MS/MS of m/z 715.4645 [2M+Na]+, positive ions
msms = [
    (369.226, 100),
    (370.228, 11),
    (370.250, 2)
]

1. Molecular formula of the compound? C19H30N4O2
2. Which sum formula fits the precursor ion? C38H60N8NaO4+
3. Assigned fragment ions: 369.226 C19H30N4NaO2+
4. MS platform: Bruker timsTOF Pro 2
5. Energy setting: 20 eV
6. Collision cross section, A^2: 290.9
